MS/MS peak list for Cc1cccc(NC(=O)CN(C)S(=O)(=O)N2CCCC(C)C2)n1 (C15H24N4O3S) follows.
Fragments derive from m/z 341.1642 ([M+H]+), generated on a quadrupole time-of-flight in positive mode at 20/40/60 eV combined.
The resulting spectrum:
Tall [over 30%]: [242.060 171.023]
Medium [5 to 30%]: [341.165 119.061 92.050 107.061 135.056 214.065 178.098 109.077 80.050 100.113]
Collision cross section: 180.6
